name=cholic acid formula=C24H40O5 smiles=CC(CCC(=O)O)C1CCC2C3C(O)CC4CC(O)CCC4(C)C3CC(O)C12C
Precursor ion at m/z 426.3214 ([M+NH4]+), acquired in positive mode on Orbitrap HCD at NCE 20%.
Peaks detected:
245.153 4
319.241 4
337.252 7
355.263 100
373.273 54
